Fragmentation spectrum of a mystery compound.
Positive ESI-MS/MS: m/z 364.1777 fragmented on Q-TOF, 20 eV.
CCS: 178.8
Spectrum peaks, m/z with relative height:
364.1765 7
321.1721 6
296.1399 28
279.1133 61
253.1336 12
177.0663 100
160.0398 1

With [M+H]+ as the ion type, we get M = 364.1777 - 1.0073 = 363.1704.
Mass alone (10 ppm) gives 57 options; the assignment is C20H21N5O2, error +2.5 ppm, RDBE 13.
Fragment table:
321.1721 C19H21N4O+, loss of isocyanic acid (CHNO)
296.1399 C17H18N3O2+, loss of C3H4N2
279.1133 C17H15N2O2+, loss of C3H7N3
253.1336 C16H17N2O+, loss of C4H5N3O
177.0663 C9H9N2O2+, loss of C11H13N3
Possible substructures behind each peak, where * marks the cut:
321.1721 *NCc1ccc(C(=O)NCc2ccc(Cn3cccn3)cc2)cc1
296.1399 *Cc1ccc(CNC(=O)c2ccc(CNC(N)=O)cc2)cc1
279.1133 *Cc1ccc(CNC(=O)c2ccc(CNC(*)=O)cc2)cc1
253.1336 *Cc1ccc(CNC(=O)c2ccc(CN*)cc2)cc1
The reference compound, c1ccnn1Cc1ccc(CNC(=O)c2ccc(CNC(N)=O)cc2)cc1, has the formula C20H21N5O2.
